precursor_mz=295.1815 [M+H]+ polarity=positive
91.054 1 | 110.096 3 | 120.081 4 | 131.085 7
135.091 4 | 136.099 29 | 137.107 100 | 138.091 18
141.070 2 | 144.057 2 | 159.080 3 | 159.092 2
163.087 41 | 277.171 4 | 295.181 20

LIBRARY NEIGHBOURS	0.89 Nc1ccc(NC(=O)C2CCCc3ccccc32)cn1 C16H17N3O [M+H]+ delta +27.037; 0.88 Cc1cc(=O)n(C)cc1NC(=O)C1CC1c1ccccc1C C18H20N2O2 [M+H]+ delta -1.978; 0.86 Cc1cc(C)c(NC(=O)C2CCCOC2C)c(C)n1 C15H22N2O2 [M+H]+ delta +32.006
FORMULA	C19H22N2O
PRECURSOR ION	C19H23N2O+
SMILES	C1C(C(=O)Nc2c(C)cc(C)nc2C)C1c1ccccc1C
INSTRUMENT	Orbitrap ID-X
COLLISION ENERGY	NCE 45
